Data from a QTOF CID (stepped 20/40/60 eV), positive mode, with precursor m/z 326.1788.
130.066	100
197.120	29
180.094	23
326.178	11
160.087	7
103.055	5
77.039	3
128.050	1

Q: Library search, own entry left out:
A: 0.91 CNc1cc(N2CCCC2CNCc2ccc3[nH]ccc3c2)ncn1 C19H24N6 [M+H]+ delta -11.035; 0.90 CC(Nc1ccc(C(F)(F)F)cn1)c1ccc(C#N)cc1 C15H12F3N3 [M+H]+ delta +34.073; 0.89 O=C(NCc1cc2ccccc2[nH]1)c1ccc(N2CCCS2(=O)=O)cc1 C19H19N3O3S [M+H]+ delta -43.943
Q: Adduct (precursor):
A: [M+H]+
Q: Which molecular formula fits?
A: C18H20FN5
Q: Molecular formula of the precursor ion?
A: C18H21FN5+
Q: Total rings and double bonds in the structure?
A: 11
Q: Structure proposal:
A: FC1CC(CNCc2cccc3[nH]ccc23)N(c2cccnn2)C1
